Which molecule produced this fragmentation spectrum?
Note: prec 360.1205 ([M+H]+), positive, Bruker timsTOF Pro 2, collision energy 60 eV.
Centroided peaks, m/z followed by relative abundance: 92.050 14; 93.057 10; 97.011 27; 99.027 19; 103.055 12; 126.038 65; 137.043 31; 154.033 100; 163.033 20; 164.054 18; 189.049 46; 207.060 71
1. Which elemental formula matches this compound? C18H21N3OS2
2. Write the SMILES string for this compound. Cc1sc2nc(C(C)N3CCCC3c3ccsc3)[nH]c(=O)c2c1C
